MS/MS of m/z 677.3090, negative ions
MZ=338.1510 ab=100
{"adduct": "[2M-H]-", "formula": "C19H21N3O3", "smiles": "CC(Cc1ccc(NC(=O)C2CCc3ncncc3C2)cc1)C(=O)O", "instrument": "Bruker timsTOF Pro 2", "collision_energy": "40 eV", "ccs": "257.0"}
